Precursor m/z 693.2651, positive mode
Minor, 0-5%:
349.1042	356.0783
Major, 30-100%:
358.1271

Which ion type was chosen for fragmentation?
[2M+Na]+
Based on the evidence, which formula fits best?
C17H21NO6
Determine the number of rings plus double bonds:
8
Instrument:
Bruker timsTOF Pro 2
Energy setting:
40 eV
CCS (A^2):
239.5
